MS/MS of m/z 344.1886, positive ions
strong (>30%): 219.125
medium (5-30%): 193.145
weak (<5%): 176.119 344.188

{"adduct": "[M+H]+", "formula": "C18H22FN5O", "precursor_ion": "C18H23FN5O+", "groups": "urea; benzene ring; piperidine; aryl fluoride", "smiles": "Fc1cccc(CNC(=O)NC2CCCN(c3ccc(C)nn3)C2)c1", "name": "1-[(3-fluorophenyl)methyl]-3-[1-(6-methylpyridazin-3-yl)piperidin-3-yl]urea", "instrument": "Bruker timsTOF Pro 2", "collision_energy": "20 eV", "ccs": "176.1"}
